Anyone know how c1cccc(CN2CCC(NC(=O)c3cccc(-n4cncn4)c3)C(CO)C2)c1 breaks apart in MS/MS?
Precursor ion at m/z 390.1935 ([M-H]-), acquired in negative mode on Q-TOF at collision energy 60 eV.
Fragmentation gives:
below 5%: [189.1021 [C11H13N2O-]]
5-30%: [186.0677 [C10H8N3O-] / 108.0465 [C6H6NO-] / 184.0481]
above 30% of base peak: [68.0260 [C2H2N3-] / 117.0465 / 144.0569 [C8H6N3-]]
